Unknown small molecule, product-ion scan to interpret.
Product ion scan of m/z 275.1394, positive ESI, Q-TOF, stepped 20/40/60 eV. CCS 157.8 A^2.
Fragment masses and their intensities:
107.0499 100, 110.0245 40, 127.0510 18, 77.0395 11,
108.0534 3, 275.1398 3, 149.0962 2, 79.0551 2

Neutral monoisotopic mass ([M+H]+): 275.1394 - 1.0073 = 274.1321 Da
Even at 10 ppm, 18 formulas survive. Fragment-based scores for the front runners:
C15H18N2O3 +1.4 ppm, 99%
C12H19FN2O4 -2.8 ppm, 99%
C9H19N6O2P +5.2 ppm, 98%
Tied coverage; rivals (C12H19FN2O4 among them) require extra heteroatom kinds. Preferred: C15H18N2O3, +1.4 ppm, RDBE 8.
What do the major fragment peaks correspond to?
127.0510 C5H7N2O2+, loss of C10H12O
110.0245 C5H4NO2+, loss of C10H15NO
107.0499 C7H7O+, loss of C8H12N2O2; hydroxybenzyl
77.0395 C6H5+, loss of C9H14N2O3; phenyl
Structural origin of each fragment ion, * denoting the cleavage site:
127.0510 *NC(=O)c1ncoc1C
110.0245 *C(=O)c1ncoc1C
107.0499 *Cc1ccc(O)cc1
77.0395 *c1ccc(*)cc1
Assigned: N-[4-(4-hydroxyphenyl)butan-2-yl]-5-methyl-1,3-oxazole-4-carboxamide / C15H18N2O3 / Cc1ocnc1C(=O)NC(C)CCc1ccc(O)cc1
